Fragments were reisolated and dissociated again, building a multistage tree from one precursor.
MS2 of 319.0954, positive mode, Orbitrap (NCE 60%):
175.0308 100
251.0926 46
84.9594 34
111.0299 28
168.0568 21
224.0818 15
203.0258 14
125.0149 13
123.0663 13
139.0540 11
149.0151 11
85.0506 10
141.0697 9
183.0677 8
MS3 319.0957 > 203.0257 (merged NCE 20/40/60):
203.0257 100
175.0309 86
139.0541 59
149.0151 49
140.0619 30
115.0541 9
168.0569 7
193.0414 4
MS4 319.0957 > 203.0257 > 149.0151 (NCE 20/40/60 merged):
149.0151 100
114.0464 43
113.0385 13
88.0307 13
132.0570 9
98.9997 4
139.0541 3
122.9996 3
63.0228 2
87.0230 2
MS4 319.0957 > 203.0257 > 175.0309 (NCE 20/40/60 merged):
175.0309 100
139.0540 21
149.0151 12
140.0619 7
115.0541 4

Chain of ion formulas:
C15H16ClN4O2+ -(C3H8N4O)-> C12H8ClO+ -(C3H2O)-> C9H6Cl+
C15H16ClN4O2+ -(C3H8N4O)-> C12H8ClO+ -(CO)-> C11H8Cl+
adduct: [M+H]+
formula: C15H15ClN4O2
smiles: N12NC=NC1=NC(CC)=C(C(=O)OC)C2c1ccccc1Cl
